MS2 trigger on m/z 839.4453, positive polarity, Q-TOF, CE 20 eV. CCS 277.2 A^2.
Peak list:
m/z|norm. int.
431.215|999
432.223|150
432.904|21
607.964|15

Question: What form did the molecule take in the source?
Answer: [2M+Na]+
Question: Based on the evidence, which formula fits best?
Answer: C22H28N6O2
Question: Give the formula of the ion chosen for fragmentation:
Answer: C44H56N12NaO4+
